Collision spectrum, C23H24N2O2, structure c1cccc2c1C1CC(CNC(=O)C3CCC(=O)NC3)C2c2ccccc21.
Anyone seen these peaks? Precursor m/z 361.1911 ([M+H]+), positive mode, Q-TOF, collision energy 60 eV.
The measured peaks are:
(91.054, 12), (98.060, 2), (141.070, 4), (154.086, 2), (177.070, 3), (178.078, 100), (191.086, 17), (203.086, 7), (204.094, 13), (217.103, 2), (219.116, 3)
Ion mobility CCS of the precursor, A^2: 214.9
